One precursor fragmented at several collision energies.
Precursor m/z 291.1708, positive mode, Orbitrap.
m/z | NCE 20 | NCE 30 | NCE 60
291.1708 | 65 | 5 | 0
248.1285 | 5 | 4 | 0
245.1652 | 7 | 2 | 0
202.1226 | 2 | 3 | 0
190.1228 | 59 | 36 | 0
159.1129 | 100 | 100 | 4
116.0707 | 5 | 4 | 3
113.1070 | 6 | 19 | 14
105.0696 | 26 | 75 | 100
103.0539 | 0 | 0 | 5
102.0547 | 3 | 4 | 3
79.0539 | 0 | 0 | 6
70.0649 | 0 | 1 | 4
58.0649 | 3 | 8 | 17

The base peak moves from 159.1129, C7H15N2O2+, at the lowest energy to 105.0696, C8H9+, at the highest.
Question: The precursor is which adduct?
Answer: [M+H]+
Question: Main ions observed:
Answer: 190.1228 C12H16NO+; 159.1129 C7H15N2O2+; 113.1070 C6H13N2+; 105.0696 C8H9+; 58.0649 C3H8N+
Question: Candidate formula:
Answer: C16H22N2O3
Question: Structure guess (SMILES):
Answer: CC(C(=O)N1CCCN(CC(=O)O)CC1)c1ccccc1
